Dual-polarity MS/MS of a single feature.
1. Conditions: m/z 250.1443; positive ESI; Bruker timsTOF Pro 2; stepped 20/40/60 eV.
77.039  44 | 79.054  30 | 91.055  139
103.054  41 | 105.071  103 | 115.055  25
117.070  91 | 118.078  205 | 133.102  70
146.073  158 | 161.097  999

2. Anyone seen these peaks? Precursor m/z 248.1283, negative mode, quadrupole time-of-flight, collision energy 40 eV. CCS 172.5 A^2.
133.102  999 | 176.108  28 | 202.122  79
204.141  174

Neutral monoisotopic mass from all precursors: 249.1370 from 250.1443 as [M+H]+; 249.1356 from 248.1283 as [M-H]-.
Question: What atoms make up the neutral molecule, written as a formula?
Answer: C14H19NO3
Question: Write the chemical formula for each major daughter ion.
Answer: from the [M+H]+ precursor, 161.097 C11H13O+; 146.073 C10H10O+; 133.102 C10H13+; 118.078 C9H10+; 117.070 C9H9+
Question: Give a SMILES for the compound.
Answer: CC(NC(=O)c1ccc(C(C)(C)C)cc1)C(=O)O
